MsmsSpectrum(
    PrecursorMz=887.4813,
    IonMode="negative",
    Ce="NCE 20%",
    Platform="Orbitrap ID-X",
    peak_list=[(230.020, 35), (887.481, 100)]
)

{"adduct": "[M-H]-", "formula": "C38H68N10O14", "precursor_ion": "C38H67N10O14-", "smiles": "CC(=O)NC(CC(C)C)C(=O)NC(CCCCN)C(=O)NC(CCCCN)C(=O)NC(C(=O)NC(CCC(=O)O)C(=O)NC(C(=O)NC(CCC(N)=O)C(=O)O)C(C)O)C(C)O"}
